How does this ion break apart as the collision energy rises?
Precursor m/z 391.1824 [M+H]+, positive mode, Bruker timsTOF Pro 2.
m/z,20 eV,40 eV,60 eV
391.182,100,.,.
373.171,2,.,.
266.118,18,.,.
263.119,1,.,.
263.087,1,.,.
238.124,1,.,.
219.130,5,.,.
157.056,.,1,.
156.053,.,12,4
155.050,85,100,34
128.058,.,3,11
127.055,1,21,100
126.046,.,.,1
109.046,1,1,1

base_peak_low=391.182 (C24H24FN2O2+); base_peak_high=127.055 (C10H7+)
{"fragments": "266.118 C17H16NO2+; 127.055 C10H7+", "formula": "C24H23FN2O2", "smiles": "O=C(NCc1ccccc1F)C1CCCN(C(=O)c2cccc3ccccc23)C1", "name": "N-[(2-fluorophenyl)methyl]-1-(naphthalene-1-carbonyl)piperidine-3-carboxamide"}
